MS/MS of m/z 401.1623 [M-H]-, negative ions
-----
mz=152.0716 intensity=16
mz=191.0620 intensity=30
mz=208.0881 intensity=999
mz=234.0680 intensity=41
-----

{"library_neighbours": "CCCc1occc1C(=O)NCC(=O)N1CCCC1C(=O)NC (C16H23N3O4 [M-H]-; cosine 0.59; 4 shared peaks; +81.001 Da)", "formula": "C23H22N4O3", "groups": "amide, imide, benzene ring, imidazole", "smiles": "O=C(CN1C(=O)C2CCCCC2C1=O)Nc1ccccc1-c1nc2ccccc2[nH]1", "instrument": "Bruker timsTOF Pro 2", "collision_energy": "60 eV", "ccs": "194.1"}
